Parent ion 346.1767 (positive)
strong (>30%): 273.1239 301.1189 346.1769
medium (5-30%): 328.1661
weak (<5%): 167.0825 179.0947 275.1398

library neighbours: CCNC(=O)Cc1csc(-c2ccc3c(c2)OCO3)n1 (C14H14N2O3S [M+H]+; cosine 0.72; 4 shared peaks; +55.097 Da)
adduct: [M+H]+
neutral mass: 345.1689
formula: C18H23N3O4
fragments: 328.1661 C18H22N3O3+, 301.1189 C16H17N2O4+, 275.1398 C15H19N2O3+, 273.1239 C15H17N2O3+
smiles: CCNC(=O)c1cccc(C)c1OCc1nnc(C2CCCOC2)o1
instrument: Bruker timsTOF Pro 2
collision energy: 20 eV
ccs: 183.8
